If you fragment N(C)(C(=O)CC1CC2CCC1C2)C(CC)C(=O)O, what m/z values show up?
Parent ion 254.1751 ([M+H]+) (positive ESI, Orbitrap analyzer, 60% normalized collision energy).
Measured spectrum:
{(55.054 0.03), (57.057 0.04), (67.054 0.76), (72.080 1.00), (81.070 0.05), (95.085 0.14), (109.101 0.19), (118.086 0.02)}
